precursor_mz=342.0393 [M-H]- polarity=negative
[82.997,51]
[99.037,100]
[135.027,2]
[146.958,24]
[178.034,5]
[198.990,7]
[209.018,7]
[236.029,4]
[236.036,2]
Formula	C13H14FN3O3S2
Smiles	Cc1[nH]nc(C(=O)NC2CC(C)S(=O)(=O)c3sccc32)c1F
Instrument	Bruker timsTOF Pro 2
Collision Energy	40 eV
Ccs	178.7
